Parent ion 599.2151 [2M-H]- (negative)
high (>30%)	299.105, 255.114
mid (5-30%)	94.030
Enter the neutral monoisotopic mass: 300.1110
Assigned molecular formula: C16H16N2O4
Can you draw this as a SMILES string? CC(C)(C(=O)O)c1ccc(NC(=O)c2cc[nH]c(=O)c2)cc1
Instrument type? Bruker timsTOF Pro 2
CE: 20/40/60 eV combined
CCS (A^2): 231.1
